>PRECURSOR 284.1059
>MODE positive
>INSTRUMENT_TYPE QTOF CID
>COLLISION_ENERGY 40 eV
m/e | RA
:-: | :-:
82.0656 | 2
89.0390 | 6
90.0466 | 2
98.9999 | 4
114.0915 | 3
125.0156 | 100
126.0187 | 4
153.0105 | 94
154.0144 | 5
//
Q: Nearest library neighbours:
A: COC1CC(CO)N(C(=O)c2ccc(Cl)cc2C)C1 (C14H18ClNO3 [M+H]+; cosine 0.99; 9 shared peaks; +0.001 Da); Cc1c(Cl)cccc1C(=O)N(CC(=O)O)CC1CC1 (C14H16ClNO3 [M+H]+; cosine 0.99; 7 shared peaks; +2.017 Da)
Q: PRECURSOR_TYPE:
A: [M+H]+
Q: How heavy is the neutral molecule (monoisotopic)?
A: 283.0975
Q: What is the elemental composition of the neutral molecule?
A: C14H18ClNO3
Q: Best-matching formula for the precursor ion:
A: C14H19ClNO3+
Q: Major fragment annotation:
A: 153.0105 C8H6ClO+; 125.0156 C7H6Cl+; 89.0390 C7H5+
Q: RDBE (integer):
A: 6
Q: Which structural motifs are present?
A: amide, alcohol, methoxy, benzene ring, pyrrolidine, aryl chloride
Q: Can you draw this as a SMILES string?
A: COC1CC(CO)N(C(=O)c2cc(Cl)ccc2C)C1
Q: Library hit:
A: [(2S,4S)-1-(5-chloro-2-methylbenzoyl)-4-methoxypyrrolidin-2-yl]methanol
